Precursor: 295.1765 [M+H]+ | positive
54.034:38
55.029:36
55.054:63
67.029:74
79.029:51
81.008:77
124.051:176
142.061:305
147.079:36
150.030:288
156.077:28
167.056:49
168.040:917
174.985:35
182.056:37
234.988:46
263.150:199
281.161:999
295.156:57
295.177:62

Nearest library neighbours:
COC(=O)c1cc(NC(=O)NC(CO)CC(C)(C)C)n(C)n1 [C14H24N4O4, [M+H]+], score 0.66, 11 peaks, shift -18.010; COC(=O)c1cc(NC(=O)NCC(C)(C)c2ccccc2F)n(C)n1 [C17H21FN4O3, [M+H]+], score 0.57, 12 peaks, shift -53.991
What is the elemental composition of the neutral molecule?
C14H22N4O3
Losses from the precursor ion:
CH4O (methanol) to 263.150
Give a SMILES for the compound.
C1CC1(CNC(=O)Nc1cc(C(=O)OC)nn1C)C(C)C
Q: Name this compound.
methyl 1-methyl-5-[({[1-(propan-2-yl)cyclopropyl]methyl}carbamoyl)amino]-1H-pyrazole-3-carboxylate
Which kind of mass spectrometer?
Orbitrap ID-X
CE:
stepped or merged NCE 20/30/60
